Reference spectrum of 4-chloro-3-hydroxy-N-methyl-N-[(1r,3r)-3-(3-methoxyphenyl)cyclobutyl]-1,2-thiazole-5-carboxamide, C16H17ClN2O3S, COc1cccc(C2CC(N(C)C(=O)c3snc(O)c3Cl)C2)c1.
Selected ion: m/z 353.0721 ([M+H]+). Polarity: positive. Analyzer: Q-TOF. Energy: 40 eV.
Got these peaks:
* 146.073|1000
* 161.097|990 = C11H13O+
* 91.055|787 = C7H7+
* 121.066|582 = C8H9O+
* 129.070|360 = C10H9+
* 107.050|324 = C7H7O+
* 131.050|298 = C9H7O+
* 105.071|271 = C8H9+
* 119.050|264 = C8H7O+
* 128.063|215 = C10H8+
* 131.086|157 = C10H11+
* 133.066|134 = C9H9O+
* 161.942|105 = C4HClNO2S+
* 145.065|91 = C10H9O+
* 103.055|80 = C8H7+
* 116.062|79 = C9H8+
Ion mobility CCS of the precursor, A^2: 181.8
